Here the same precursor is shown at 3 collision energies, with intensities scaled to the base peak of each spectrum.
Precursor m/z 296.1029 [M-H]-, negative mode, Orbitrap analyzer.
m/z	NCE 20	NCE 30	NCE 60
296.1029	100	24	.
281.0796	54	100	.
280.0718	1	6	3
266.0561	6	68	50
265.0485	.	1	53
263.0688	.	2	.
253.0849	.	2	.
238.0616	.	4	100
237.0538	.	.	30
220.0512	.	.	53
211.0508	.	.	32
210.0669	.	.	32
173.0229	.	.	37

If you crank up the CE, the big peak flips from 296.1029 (C16H14N3O3-) to 238.0616 (C13H8N3O2-).
{"fragments": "281.0796 C15H11N3O3-; 266.0561 C14H8N3O3-; 265.0485 C14H7N3O3-; 238.0616 C13H8N3O2-; 220.0512 C13H6N3O-", "formula": "C16H15N3O3", "class": "Benzodiazines", "smiles": "c1(Nc2ncnc3cc(OC)c(OC)cc23)ccc(O)cc1", "name": "JANEX-1"}
